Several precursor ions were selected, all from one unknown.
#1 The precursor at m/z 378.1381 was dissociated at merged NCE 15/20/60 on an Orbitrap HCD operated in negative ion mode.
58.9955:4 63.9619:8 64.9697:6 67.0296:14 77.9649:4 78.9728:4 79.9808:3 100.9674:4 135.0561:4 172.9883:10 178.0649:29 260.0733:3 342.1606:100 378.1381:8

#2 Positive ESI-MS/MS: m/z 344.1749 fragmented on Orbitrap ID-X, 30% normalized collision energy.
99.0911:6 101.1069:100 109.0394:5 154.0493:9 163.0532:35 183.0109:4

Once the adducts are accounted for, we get 343.1687 from 378.1381 as [M+Cl]-; 343.1676 from 344.1749 as [M+H]+.
Give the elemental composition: C14H25N5O3S
Major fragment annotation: from the [M+Cl]- precursor, 342.1606 C14H24N5O3S-; 178.0649 C5H12N3O2S-; 67.0296 C3H3N2-; 64.9697 HO2S-; 63.9619 O2S-
Report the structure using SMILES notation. CN1CCN(S(=O)(=O)NC2CC(Cn3cccn3)CC2O)CC1
